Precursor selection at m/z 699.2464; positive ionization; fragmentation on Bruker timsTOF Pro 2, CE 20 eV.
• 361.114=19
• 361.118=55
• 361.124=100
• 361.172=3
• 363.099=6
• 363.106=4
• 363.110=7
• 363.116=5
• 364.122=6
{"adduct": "[2M+Na]+", "formula": "C16H22N2O4S"}
